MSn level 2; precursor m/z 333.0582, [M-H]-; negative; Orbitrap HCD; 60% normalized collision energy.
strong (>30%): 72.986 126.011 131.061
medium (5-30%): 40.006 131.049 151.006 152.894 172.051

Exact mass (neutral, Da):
334.0655
Calculated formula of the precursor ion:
C15H14ClN4OS-
Assign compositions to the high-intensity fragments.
151.006 C7H4ClN2-; 131.049 C7H5N3-; 72.986 CHN2S-; 40.006 CN2-
Formula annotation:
C15H15ClN4OS
Enter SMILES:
Cc1ccc(NC(=S)NNC(=O)Nc2ccc(Cl)cc2)cc1
